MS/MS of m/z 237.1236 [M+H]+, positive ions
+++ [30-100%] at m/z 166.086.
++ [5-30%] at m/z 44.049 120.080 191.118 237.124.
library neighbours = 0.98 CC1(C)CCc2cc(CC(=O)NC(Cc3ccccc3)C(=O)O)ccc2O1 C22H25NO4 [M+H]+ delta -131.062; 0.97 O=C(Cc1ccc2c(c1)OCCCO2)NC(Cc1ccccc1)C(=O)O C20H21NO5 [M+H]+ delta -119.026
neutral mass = 236.1161
formula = C12H16N2O3
smiles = CC(N)C(=O)NC(Cc1ccccc1)C(=O)O
name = Ala-phe
instrument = Orbitrap ID-X
collision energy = NCE 15%
